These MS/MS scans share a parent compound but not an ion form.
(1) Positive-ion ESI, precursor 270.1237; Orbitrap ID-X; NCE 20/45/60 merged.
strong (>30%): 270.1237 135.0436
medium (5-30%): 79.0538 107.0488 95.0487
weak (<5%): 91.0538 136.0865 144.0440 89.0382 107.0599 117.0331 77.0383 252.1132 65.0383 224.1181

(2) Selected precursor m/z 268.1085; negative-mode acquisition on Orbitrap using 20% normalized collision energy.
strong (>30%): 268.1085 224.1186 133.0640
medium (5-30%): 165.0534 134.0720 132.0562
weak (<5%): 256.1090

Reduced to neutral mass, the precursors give 269.1164 from 270.1237 as [M+H]+, 269.1158 from 268.1085 as [M-H]-.
1. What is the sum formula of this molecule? C15H15N3O2
2. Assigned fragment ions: from the [M-H]- precursor, 224.1186 C14H14N3-, 134.0720 C7H8N3-, 133.0640 C7H7N3-, 132.0562 C7H6N3-
3. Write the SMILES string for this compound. c1(C(=O)O)cccc(CNc2ncnc3c2CCC3)c1
